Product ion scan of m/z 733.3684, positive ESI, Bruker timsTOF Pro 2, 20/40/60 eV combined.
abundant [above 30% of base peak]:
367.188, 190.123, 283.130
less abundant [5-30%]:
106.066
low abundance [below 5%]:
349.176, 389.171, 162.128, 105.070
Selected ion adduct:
[2M+H]+
Formula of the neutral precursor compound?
C19H22N6O2
Candidate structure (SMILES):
CCC(C)C(=O)Nc1cccc(CNC(=O)c2nc3nccc(C)n3n2)c1
